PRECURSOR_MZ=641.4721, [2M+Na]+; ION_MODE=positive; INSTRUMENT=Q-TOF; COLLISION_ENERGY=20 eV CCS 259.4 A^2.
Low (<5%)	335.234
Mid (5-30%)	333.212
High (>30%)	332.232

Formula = C17H31N3O2
Precursor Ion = C34H62N6NaO4+
Rdbe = 4
